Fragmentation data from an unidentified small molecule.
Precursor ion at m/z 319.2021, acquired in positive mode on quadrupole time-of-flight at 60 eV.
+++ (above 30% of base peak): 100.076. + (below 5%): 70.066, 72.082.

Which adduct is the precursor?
[M+H]+
Suggest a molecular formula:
C18H26N2O3
Functional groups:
amide; methoxy; tertiary amine; benzene ring; morpholine
Enter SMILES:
COc1cccc(C2(NC(=O)C(C)CN3CCOCC3)CC2)c1
Structure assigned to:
N-[1-(3-methoxyphenyl)cyclopropyl]-2-methyl-3-(morpholin-4-yl)propanamide
